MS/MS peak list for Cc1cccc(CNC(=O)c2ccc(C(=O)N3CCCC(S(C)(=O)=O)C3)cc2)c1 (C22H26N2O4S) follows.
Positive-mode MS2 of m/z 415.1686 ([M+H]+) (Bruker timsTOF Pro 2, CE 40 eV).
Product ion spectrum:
105.034   16 | 105.071   6 |
179.086   3 | 181.092   5 |
196.113   9 | 224.108   4 |
252.103   100
